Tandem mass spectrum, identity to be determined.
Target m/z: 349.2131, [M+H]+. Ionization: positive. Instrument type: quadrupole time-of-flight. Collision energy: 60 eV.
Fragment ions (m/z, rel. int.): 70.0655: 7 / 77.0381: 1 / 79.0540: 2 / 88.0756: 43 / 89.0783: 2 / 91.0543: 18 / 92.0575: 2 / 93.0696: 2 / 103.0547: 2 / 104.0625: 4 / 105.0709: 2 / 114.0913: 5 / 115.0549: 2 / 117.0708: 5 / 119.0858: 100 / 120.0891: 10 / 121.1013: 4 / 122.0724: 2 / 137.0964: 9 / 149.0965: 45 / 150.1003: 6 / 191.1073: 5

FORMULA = C19H28N2O4
SMILES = O=C(CCOc1cc(C)cc(C)c1C)NC(C)C(=O)N1CCOCC1
